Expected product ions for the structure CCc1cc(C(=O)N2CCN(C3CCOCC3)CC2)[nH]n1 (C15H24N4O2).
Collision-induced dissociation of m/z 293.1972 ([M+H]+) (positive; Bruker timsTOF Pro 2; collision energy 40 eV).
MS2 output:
| m/z | rel. int. | ion |
|---|---|---|
| 87.0921 | 35 | C4H11N2+ |
| 122.0721 | 124 | C6H8N3+ |
| 123.0559 | 999 | C6H7N2O+ |
| 137.0718 | 51 | C7H9N2O+ |
| 166.0985 | 330 | C8H12N3O+ |
| 178.0985 | 37 | C9H12N3O+ |
| 192.1142 | 182 | C10H14N3O+ |
| 209.1407 | 38 | C10H17N4O+ |
CCS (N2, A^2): 176.1
